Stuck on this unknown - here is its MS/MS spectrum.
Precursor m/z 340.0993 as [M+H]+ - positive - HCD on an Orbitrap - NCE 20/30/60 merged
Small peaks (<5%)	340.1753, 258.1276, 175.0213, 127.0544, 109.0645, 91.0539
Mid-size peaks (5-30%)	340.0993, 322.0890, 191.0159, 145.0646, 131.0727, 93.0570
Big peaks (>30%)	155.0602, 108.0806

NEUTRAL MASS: 339.0929
PRECURSOR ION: C19H18NO3S+
NEUTRAL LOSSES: H2O (water) to 322.0890
FORMULA: C19H17NO3S
RDBE: 12
SMILES: Cc1cccc(NC(=O)CS(=O)(=O)c2ccc3ccccc3c2)c1
